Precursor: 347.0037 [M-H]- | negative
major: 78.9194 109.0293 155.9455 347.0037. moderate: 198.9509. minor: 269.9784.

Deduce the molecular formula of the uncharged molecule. C15H13BrN2O3
Single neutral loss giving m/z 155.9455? C10H9NO3
What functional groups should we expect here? amide, benzene ring, pyridine, aryl bromide
Canonical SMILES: Brc1cnccc1C(=O)NCC1COc2ccccc2O1
Which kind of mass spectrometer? Bruker timsTOF Pro 2
Energy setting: 20 eV
CCS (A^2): 171.6
